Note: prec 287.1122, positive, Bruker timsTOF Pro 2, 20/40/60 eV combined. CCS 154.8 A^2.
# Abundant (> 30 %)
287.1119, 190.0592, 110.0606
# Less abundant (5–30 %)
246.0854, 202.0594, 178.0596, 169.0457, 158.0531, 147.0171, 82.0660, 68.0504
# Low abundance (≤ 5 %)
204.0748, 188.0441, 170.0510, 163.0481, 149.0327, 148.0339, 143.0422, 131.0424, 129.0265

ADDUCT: [M+H]+
NEUTRAL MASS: 286.1041
FORMULA: C12H13F3N4O
SMILES: Cc1noc(C)c1CN(C)c1nccc(C(F)(F)F)n1
